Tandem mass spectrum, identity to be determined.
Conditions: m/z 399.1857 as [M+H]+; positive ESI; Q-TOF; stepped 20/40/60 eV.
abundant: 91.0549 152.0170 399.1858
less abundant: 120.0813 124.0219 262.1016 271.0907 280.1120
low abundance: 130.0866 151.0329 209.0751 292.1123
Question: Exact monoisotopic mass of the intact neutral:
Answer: 398.1776
Question: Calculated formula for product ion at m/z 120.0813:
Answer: C8H10N+
Question: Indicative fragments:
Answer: 91.0549 = benzyl/tropylium
Question: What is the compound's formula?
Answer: C21H26N4O2S
Question: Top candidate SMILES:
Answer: CC1C(=O)NCCCN1C(=O)C1CN(Cc2ccccc2)CC1c1nccs1
